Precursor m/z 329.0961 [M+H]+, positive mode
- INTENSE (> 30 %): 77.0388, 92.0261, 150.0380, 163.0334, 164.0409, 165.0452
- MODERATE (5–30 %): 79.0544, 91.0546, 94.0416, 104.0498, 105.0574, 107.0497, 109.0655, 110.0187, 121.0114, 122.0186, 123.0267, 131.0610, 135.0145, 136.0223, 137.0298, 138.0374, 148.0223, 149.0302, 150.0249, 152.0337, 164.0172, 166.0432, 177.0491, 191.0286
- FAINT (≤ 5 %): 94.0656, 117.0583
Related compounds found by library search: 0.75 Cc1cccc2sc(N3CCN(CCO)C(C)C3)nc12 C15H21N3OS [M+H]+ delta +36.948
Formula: C17H16N2O3S
Q: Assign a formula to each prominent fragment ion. 164.0409 C8H8N2S+, 163.0334 C8H7N2S+, 150.0380 C8H8NS+
2D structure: c1c(C)ccc2nc(NC(=O)COc3ccc(OC)cc3)sc12
Which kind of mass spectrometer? Bruker timsTOF Pro 2
CE: 60 eV
Collision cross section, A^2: 181.4
